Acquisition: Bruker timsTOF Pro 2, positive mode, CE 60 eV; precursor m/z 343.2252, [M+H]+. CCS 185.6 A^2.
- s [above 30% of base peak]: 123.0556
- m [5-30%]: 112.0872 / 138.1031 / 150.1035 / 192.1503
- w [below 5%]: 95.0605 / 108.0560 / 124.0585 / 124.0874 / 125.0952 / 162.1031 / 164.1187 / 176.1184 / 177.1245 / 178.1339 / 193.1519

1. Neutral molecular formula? C18H26N6O
2. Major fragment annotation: 192.1503 C11H18N3+; 176.1184 C10H14N3+; 164.1187 C9H14N3+; 162.1031 C9H12N3+; 150.1035 C8H12N3+; 138.1031 C7H12N3+; 123.0556 C6H7N2O+; 112.0872 C5H10N3+
3. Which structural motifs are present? amide; pyrrolidine; pyrazole
4. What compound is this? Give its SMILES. Cc1[nH]nc(C(=O)N2CC(c3nc(C(C)C)n[nH]3)C(C3CC3)C2)c1C
